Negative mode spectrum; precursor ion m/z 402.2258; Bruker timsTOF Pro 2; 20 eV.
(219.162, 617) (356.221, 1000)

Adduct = [M+HCOO]-
Candidate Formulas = C18H27N7O (-0.3 ppm), C11H32N7O4P (+6.3 ppm), C10H28FN9O4 (+7.7 ppm); 26 CHNOPSFCl formulas within 10 ppm
Formula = C18H27N7O
Precursor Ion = C19H28N7O3-
Fragments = 356.221 C18H26N7O-; 219.162 C12H19N4-
Neutral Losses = CH2O2 (formic acid from the adduct) to 356.221
Groups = urea, piperazine, imidazole, pyrimidine
Smiles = Cc1cc(N2CCN(C(=O)NCCn3ccnc3)CC2)nc(C(C)C)n1
